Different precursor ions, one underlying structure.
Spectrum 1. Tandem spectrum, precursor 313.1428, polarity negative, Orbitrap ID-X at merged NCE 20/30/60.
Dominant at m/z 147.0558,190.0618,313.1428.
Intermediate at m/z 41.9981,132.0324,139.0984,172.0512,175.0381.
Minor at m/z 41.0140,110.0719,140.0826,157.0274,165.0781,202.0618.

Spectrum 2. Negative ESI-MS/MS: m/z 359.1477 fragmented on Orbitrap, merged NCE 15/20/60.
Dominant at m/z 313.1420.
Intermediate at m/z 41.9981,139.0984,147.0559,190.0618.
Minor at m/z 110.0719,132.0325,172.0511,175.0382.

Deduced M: 314.1501 from 313.1428 as [M-H]-, 314.1495 from 359.1477 as [M+HCOO]-.
{"formula": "C15H18N6O2", "fragments": "from the [M+HCOO]- precursor, 313.1420 C15H17N6O2-; 190.0618 C9H8N3O2-; 147.0559 C8H7N2O-; 139.0984 C6H11N4-; 41.9981 CNO-", "smiles": "C(NC(=O)c1ccc2[nH]c(=O)n(C)c2c1)c1nc(C(C)C)n[nH]1"}
